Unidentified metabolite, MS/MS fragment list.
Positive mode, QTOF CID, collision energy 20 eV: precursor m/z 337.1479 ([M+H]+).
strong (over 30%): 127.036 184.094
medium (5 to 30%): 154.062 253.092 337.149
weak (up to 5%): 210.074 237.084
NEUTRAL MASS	336.1398
PRECURSOR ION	C16H19F2N4O2+
FRAGMENTS	184.094 C10H12F2N+; 154.062 C6H8N3O2+; 127.036 C7H5F2+
FORMULA	C16H18F2N4O2
SMILES	Cc1noc(CCNC(=O)N(Cc2c(F)cccc2F)C2CC2)n1
